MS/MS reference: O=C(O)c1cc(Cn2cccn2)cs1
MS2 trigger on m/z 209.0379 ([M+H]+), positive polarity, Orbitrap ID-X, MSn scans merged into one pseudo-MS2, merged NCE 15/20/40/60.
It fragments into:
44.9794:23 53.0386:24 68.9793:6 97.0107:33[C5H5S+] 141.0004:100[C6H5O2S+] 209.0381:5[C9H9N2O2S+]
